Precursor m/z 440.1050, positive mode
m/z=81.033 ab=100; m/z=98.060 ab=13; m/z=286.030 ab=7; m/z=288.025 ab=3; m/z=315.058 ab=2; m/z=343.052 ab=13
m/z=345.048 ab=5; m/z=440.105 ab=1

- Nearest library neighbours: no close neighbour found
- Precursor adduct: [M+H]+
- Proposed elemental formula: C19H22ClN3O5S
- Write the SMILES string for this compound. O=C(CNC(=O)c1cc(S(=O)(=O)N2CCCCC2)ccc1Cl)NCc1ccco1
- Which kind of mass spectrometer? Bruker timsTOF Pro 2
- Collision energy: 20 eV
- Collision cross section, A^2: 213.1
